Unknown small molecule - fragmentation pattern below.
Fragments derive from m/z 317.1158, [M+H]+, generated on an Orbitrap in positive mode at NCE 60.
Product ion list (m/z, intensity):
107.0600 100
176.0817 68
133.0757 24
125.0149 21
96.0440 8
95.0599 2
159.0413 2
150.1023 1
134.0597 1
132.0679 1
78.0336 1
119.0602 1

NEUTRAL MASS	316.1091
FRAGMENTS	176.0817 C9H10N3O+, 133.0757 C8H9N2+, 107.0600 C6H7N2+
FORMULA	C16H17ClN4O
RDBE	10
SMILES	O=C(NCc1ccc(Cl)cc1)NC1CN(c2ccccn2)C1
